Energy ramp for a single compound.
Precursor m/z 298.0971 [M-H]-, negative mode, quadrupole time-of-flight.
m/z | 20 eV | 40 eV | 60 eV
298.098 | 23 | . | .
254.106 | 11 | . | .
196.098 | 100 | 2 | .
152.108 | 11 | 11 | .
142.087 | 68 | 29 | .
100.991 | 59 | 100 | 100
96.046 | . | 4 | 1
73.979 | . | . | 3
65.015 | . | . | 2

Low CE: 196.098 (C10H14NO3-) most intense. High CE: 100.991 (C3H2ClN2-) most intense.
FRAGMENTS	254.106 C12H17ClN3O-, 196.098 C10H14NO3-, 152.108 C9H14NO-, 142.087 C7H12NO2-, 100.991 C3H2ClN2-
FORMULA	C13H18ClN3O3
SMILES	CC1CCC(C(=O)O)CN1C(=O)CCn1cc(Cl)cn1
NAME	1-[3-(4-chloro-1H-pyrazol-1-yl)propanoyl]-6-methylpiperidine-3-carboxylic acid
